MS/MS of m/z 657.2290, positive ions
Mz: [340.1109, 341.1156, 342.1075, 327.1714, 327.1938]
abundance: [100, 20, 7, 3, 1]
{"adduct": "[2M+Na]+", "neutral_mass": "317.1198", "formula": "C16H19N3O2S", "instrument": "Bruker timsTOF Pro 2", "collision_energy": "20 eV", "ccs": "251.9"}
